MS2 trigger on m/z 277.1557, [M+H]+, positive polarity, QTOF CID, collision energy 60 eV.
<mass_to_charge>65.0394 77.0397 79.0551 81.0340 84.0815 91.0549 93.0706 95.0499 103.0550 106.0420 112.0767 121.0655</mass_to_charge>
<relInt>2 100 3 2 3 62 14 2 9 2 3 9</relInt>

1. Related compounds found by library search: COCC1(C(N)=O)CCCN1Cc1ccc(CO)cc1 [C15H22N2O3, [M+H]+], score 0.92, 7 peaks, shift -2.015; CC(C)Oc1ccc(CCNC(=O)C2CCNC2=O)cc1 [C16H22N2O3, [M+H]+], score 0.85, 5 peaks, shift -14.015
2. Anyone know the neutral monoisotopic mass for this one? 276.1474
3. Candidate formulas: C12H21FN2O4 (-0.4 ppm), C15H20N2O3 (+3.7 ppm), C13H17FN6 (-5.2 ppm), C10H20F4N2O2 (+8.4 ppm); 14 CHNOPSFCl formulas within 10 ppm
4. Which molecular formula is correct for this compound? C15H20N2O3
5. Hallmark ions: 84.0815 = tetrahydropyridinium (piperidine type)
6. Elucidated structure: C1CC(C)(C(=O)N2CCCc3occc3C2)CNC1=O
